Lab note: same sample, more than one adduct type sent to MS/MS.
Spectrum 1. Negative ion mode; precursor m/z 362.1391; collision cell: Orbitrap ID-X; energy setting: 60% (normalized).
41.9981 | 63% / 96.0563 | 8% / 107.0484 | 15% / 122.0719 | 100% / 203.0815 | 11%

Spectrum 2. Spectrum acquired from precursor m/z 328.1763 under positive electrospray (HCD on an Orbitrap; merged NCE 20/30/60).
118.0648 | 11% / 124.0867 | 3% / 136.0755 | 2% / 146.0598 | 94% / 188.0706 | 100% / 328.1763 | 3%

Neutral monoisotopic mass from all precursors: 327.1697 from 362.1391 as [M+Cl]-; 327.1690 from 328.1763 as [M+H]+.
- Deduce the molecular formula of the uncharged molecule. C17H21N5O2
- Fragment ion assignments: from the [M+H]+ precursor, 188.0706 C11H10NO2+; 146.0598 C9H8NO+; 118.0648 C8H8N+
- Assigned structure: CCc1nc(C(C)NC(=O)c2ccc3c(c2)CCN3C(C)=O)n[nH]1
